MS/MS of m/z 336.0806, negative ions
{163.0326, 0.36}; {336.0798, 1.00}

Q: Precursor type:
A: [M-H]-
Q: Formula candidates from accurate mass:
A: C18H15N3O2S (-1.8 ppm), C11H20F4NO2PS (-2.9 ppm), C12H21Cl2N5S (-4.7 ppm); 40 CHNOPSFCl formulas within 5 ppm
Q: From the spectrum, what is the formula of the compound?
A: C18H15N3O2S
Q: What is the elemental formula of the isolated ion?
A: C18H14N3O2S-
Q: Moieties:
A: amide, benzene ring, thiazole
Q: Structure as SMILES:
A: Cc1ccc2nc(NC(=O)Cc3noc4ccc(C)cc34)sc2c1
Q: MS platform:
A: Orbitrap ID-X
Q: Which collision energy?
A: 20% (normalized)
